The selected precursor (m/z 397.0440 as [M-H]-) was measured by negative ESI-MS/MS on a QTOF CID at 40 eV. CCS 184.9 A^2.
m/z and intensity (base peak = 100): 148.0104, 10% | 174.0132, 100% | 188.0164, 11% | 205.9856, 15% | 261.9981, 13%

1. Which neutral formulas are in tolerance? C18H14N4O3S2 (+1.4 ppm), C13H15ClF3N4O3P (-2.4 ppm), C13H20ClF4O3PS (+4.4 ppm), C10H25Cl2N4O2PS2 (-5.2 ppm); 245 CHNOPSFCl formulas within 10 ppm
2. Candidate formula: C18H14N4O3S2
3. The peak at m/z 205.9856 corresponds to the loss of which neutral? C10H9NO3
4. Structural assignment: O=C(CSc1nnc2sc3ccccc3n12)NCc1ccc2c(c1)OCO2
